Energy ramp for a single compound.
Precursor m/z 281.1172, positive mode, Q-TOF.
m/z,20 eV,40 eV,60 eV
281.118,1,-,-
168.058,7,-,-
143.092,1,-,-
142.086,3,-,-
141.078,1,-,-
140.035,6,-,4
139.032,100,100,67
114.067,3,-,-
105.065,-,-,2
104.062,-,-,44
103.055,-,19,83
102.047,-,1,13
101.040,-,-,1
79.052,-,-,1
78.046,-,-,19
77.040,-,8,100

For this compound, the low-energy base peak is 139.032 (C8H8Cl+) and the high-energy base peak is 77.040 (C6H5+).
ADDUCT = [M+H]+
FORMULA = C13H17ClN4O
SMILES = Cc1ccc(CNCc2nc(N(C)C)no2)cc1Cl
